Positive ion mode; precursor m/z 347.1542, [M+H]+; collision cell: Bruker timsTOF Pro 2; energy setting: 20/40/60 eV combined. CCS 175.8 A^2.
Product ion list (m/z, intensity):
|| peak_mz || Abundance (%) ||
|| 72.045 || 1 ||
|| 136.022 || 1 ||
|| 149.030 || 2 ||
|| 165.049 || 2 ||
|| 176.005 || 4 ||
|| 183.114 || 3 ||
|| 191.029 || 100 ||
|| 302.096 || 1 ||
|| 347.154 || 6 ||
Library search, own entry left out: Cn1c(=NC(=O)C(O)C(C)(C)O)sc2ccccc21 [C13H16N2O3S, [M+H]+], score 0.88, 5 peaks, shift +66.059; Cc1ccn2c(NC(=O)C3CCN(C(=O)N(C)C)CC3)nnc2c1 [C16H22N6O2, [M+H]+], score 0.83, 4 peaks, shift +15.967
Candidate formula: C17H22N4O2S
Ion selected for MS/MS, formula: C17H23N4O2S+
Annotate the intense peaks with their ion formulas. 191.029 C9H7N2OS+, 176.005 C8H4N2OS+
Elucidated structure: CN(C)C(=O)N1CCC(C(=O)N=c2sc3ccccc3n2C)CC1
